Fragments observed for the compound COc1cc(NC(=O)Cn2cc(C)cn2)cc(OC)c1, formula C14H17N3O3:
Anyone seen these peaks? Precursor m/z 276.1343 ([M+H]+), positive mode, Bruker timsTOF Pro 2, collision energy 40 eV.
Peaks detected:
68.0500[3.1]
93.0580[3.1]
95.0609[100.0]
106.0657[5.3]
121.0525[5.4]
123.0686[2.8]
134.0604[3.9]
136.0761[15.1]
138.0681[2.3]
151.0634[2.6]
154.0869[2.6]
166.0863[16.3]
